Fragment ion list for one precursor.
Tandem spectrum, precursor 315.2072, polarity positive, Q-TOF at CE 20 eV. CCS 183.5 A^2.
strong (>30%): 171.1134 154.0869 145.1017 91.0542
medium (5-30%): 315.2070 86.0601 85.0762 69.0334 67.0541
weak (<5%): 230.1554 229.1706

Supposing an [M+H]+ ion, M works out to 315.2072 - 1.0073 = 314.1999 Da.
Formula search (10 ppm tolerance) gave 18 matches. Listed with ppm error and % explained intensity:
C12H26N8S -0.6 ppm, 89%
C19H26N2O2 +1.6 ppm, 100%
C16H27FN2O3 -2.1 ppm, 71%
C9H27FN8OS -4.2 ppm, 75%
C16H30N2O2S -9.2 ppm, 71%
The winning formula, C19H26N2O2, shows a +1.6 ppm deviation and RDBE 8.
Identify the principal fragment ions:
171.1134 C8H15N2O2+, loss of C11H12
154.0869 C8H12NO2+, loss of C11H15N
145.1017 C11H13+, loss of C8H14N2O2
91.0542 C7H7+, loss of C12H20N2O2; benzyl/tropylium
69.0334 C4H5O+, loss of C15H22N2O
These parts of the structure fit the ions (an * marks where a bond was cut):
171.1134 *NC(=O)CCCNC(=O)C1CC1
154.0869 *C(=O)CCCNC(=O)C1CC1
145.1017 *C(c1ccccc1)C1CCC1
91.0542 *C(*)c1ccccc1
The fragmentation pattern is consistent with O=C(CCCNC(=O)C1CC1)NC(c1ccccc1)C1CCC1, formula C19H26N2O2.
